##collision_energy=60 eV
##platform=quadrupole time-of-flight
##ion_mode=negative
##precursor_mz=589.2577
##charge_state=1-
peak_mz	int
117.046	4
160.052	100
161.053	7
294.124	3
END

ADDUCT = [2M-H]-
NEUTRAL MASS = 295.1321
FORMULA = C17H17N3O2
SMILES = COc1ccc(CCNc2nc3ccccc3c(=O)[nH]2)cc1
